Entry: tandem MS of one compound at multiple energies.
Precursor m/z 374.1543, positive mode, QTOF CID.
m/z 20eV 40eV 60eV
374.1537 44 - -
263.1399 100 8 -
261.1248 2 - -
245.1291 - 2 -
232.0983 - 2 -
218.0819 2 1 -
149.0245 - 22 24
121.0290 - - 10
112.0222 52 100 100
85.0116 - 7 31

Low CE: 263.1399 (C14H19N2O3+) most intense. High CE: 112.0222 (C5H6NS+) most intense.
{"adduct": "[M+H]+", "formula": "C19H23N3O3S", "smiles": "Cc1ncsc1CN(C)CC1CCN(C(=O)c2cccc(C(=O)O)c2)C1"}
